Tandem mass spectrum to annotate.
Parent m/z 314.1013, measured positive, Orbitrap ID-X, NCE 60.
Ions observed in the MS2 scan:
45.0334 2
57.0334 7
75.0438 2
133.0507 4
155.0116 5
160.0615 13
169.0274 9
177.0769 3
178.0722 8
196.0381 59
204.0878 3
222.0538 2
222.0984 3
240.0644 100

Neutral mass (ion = [M+H]+): 314.1013 - 1.0073 = 313.0940 Da.
How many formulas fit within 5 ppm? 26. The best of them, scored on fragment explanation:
C11H16N5O4P +0.1 ppm, 100%
C12H16ClN5O3 -0.5 ppm, 100%
C11H24NO3PS2 +1.6 ppm, 92%
C10H12FN7O4 +1.7 ppm, 100%
C10H20FN3O3S2 +3.2 ppm, 86%
Same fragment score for C12H16ClN5O3 and C11H16N5O4P; reported formula C12H16ClN5O3 (error -0.5 ppm, RDBE 7).
Top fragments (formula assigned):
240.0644 C9H11ClN5O+, loss of C3H6O2
196.0381 C7H7ClN5+, loss of C5H10O3
178.0722 C7H8N5O+, loss of C5H9ClO2
177.0769 C8H9N4O+, loss of C4H8ClNO2
169.0274 C6H6ClN4+, loss of C6H11NO3
160.0615 C7H6N5+, loss of C5H11ClO3
155.0116 C5H4ClN4+, loss of C7H13NO3
133.0507 C6H5N4+, loss of C6H12ClNO3
57.0334 C3H5O+, loss of C9H12ClN5O2
ID: OCC(O)Cn1cnc(Cl)c2nc(N3CCOCC3)nc1-2  FORMULA: C12H16ClN5O3
